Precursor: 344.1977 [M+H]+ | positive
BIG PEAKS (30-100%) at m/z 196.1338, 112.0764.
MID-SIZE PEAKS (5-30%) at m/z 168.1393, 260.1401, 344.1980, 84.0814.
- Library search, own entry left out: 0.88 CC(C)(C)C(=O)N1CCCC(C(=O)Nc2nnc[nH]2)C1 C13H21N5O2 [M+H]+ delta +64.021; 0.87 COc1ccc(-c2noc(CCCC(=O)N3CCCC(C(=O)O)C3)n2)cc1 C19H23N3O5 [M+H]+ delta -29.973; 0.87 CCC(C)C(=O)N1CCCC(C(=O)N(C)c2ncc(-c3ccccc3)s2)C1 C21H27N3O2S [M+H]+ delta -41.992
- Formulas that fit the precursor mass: C14H28F3N3OS (-0.3 ppm), C19H25N3O3 (+2.4 ppm), C14H31FNO5P (-5.7 ppm); 39 CHNOPSFCl formulas within 10 ppm
- what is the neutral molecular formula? C19H25N3O3
- Which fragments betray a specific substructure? 84.0814 = tetrahydropyridinium (piperidine type)
- Structure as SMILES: CCC(C)C(=O)N1CCCC(c2nc(-c3ccc(OC)cc3)no2)C1
- What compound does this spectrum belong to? 1-{3-[3-(4-methoxyphenyl)-1,2,4-oxadiazol-5-yl]piperidin-1-yl}-2-methylbutan-1-one
- Which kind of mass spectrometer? Bruker timsTOF Pro 2
- CE: 20 eV
- Collision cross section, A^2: 180.9
